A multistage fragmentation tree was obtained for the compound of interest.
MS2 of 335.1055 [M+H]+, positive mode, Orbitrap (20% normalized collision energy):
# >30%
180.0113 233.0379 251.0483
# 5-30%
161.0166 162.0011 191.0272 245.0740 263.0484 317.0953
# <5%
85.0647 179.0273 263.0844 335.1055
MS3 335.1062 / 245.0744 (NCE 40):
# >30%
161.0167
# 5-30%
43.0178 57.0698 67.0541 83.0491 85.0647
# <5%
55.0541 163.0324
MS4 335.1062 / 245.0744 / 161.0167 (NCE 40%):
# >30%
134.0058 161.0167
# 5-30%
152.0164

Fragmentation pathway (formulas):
C16H19N2O4S+, minus C3H6O3 gives C13H13N2OS+, minus C5H8O gives C8H5N2S+
1. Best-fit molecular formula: C16H18N2O4S
2. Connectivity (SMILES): O=C(c1cccc2scnc12)N(CCC(=O)O)C1CCOCC1
